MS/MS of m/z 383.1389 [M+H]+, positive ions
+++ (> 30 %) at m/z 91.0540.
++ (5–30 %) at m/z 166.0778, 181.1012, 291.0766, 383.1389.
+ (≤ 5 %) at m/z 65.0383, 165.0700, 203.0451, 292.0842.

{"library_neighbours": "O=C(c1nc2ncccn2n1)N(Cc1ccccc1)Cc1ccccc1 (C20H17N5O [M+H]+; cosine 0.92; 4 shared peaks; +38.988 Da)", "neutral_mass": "382.1317", "candidate_formulas": "C24H18N2O3 (-0.3 ppm), C13H24Cl2F4N4 (+0.5 ppm), C21H19FN2O4 (-3.3 ppm), C22H23O4P (-4.6 ppm); 67 CHNOPSFCl formulas within 5 ppm", "formula": "C24H18N2O3", "fragments": "291.0766 C17H11N2O3+; 203.0451 C10H7N2O3+; 91.0540 C7H7+", "neutral_losses": "C7H8 (toluene) to 291.0766", "diagnostic_ions": "91.0540 = benzyl/tropylium", "smiles": "N#Cc1c[nH]c2cc(OCc3ccccc3)c(OCc3ccccc3)cc2c1=O", "instrument": "Orbitrap ID-X", "collision_energy": "NCE 20/30/60 merged"}
